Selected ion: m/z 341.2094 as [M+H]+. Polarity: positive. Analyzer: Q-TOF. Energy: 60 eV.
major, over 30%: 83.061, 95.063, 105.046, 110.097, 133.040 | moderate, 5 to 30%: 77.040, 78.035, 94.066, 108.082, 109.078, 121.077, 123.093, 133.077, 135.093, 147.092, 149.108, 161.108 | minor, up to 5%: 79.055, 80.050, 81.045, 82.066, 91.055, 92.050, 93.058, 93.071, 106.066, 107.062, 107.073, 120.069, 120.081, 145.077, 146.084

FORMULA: C18H24N6O
SMILES: C(#N)c1cc(C(=O)NCC2CCCN(C)C2c2cncn2C)n(C)c1
